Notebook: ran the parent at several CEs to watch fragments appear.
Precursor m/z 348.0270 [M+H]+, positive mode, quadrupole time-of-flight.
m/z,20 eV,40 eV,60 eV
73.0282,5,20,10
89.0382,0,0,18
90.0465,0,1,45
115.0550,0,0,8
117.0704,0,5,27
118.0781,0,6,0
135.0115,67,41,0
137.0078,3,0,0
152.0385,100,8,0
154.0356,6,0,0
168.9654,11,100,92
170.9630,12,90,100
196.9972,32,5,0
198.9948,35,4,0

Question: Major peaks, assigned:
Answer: 196.9972 C9H10Br+, 152.0385 C4H10NO3S+, 135.0115 C4H7O3S+, 117.0704 C9H9+
Question: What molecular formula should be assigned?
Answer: C13H18BrNO3S
Question: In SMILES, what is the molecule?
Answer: Brc1ccccc1C(C)(C)NC(=O)CCS(C)(=O)=O
Question: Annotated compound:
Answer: N-[2-(2-bromophenyl)propan-2-yl]-3-methanesulfonylpropanamide
